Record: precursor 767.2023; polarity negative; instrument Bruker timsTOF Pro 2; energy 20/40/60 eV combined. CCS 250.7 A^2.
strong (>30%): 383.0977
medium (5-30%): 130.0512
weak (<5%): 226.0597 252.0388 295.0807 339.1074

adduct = [2M-H]-
formula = C16H15F3N4O4
groups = carboxylic acid; amide; pyridine; morpholine; pyrazole; trifluoromethyl
smiles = Cc1c(C(=O)N2CCOC(C(=O)O)C2)cnn1-c1ccc(C(F)(F)F)cn1
